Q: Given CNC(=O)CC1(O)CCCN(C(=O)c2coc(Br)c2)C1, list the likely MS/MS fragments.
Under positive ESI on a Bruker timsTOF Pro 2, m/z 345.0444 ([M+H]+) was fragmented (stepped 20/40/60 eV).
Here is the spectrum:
- big peaks (>30%): 172.9239 [C5H2BrO2+], 327.0341 [C13H16BrN2O3+]
- mid-size peaks (5-30%): 96.0811 [C6H10N+], 116.9335 [C3H2Br+], 137.1083 [C8H13N2+], 138.0922 [C8H12NO+], 144.9289 [C4H2BrO+], 155.1191 [C8H15N2O+], 345.0444 [C13H18BrN2O4+]
CCS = 167.1
